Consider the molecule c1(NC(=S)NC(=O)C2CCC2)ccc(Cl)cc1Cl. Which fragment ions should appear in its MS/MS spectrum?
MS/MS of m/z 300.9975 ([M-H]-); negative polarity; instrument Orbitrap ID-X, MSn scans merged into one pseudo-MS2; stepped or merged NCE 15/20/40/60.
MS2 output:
mz: 41.9982; 57.9751; 86.0033; 98.0605; 113.0141; 123.9954; 148.9905; 159.9717; 181.9703; 182.9781; 184.9670; 201.9279; 236.9884; 242.0128; 265.0192; 300.9953
rel_int: 99; 13; 5; 100; 14; 7; 40; 50; 5; 59; 92; 9; 9; 6; 49; 20
annotation: CNO-; CNS-; C6N-; C5H8NO-; -; C6H3ClN-; -; C6H4Cl2N-; C7H3ClN2S-; -; -; C7H2Cl2NS-; -; -; C12H10ClN2OS-; C12H11Cl2N2OS-
